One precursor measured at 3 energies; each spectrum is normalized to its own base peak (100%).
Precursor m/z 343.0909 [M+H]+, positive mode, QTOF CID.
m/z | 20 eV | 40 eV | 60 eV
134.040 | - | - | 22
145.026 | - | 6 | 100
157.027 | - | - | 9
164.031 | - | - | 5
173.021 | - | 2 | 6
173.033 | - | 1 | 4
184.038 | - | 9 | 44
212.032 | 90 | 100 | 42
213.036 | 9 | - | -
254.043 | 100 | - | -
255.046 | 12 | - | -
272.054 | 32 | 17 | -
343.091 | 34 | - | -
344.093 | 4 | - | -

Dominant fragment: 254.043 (C12H7F3NO2+) at low energy, 145.026 (C7H4F3+) at high energy.
Identify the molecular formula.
C15H13F3N2O4
Identify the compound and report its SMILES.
Cc1onc(-c2ccc(C(F)(F)F)cc2)c1C(=O)OC(C)C(N)=O
